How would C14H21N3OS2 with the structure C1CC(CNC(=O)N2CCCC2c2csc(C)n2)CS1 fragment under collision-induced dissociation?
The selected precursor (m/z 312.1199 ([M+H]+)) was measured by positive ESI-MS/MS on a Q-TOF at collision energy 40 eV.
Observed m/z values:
strong (>30%): 152.0534
medium (5-30%): 195.0595 169.0801 111.0267 101.0423 94.0656
weak (<5%): 154.0500 140.0534 126.0376 118.0655 100.0218 77.0391
CCS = 172.5
